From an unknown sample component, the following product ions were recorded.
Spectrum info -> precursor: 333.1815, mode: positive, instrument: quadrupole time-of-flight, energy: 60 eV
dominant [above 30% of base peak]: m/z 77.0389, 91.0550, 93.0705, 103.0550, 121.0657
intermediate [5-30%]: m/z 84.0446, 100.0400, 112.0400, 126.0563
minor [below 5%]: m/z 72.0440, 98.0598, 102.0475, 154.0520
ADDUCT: [M+H]+
NEUTRAL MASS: 332.1736
PRECURSOR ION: C18H25N2O4+
FRAGMENTS: 121.0657 C8H9O+, 103.0550 C8H7+, 77.0389 C6H5+
DIAGNOSTIC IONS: 91.0550 = benzyl/tropylium; 77.0389 = phenyl
FORMULA: C18H24N2O4
RDBE: 8
GROUPS: amide, imide, benzene ring
SMILES: CC(C)Oc1ccc(CCNC(=O)CCN2C(=O)CCC2=O)cc1
